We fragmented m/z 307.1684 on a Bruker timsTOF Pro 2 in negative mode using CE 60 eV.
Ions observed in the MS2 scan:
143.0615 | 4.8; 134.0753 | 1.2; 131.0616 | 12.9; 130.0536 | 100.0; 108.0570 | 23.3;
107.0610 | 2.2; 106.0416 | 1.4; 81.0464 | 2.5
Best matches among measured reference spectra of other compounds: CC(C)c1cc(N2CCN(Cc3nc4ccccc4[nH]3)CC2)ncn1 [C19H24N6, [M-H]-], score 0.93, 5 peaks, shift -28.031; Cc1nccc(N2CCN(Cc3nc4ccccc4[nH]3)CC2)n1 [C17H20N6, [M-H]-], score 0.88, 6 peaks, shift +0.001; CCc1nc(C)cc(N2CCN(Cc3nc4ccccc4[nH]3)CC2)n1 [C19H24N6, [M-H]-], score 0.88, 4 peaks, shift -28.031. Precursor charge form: [M-H]-. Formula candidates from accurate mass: C14H21FN6O (-1.3 ppm), C19H23F3 (+1.6 ppm), C17H20N6 (+2.4 ppm); 23 CHNOPSFCl formulas within 10 ppm. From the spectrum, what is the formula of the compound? C17H20N6. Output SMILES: Cc1cc(N2CCN(Cc3nc4ccccc4[nH]3)CC2)ncn1.
